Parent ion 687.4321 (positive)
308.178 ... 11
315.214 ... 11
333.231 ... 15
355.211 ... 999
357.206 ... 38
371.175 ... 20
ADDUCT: [2M+Na]+
FORMULA: C18H28N4O2
FRAGMENTS: 355.211 C18H28N4NaO2+
INSTRUMENT: Bruker timsTOF Pro 2
COLLISION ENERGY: 40 eV
CCS: 259.1
